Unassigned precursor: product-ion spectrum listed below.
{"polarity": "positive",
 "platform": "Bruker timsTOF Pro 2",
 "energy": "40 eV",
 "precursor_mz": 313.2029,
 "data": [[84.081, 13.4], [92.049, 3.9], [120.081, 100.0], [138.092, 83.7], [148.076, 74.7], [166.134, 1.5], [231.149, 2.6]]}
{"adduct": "[M+H]+", "formula": "C18H24N4O", "smiles": "Cc1cnn(CC2CCCN2C(=O)CCCc2ccccn2)c1"}
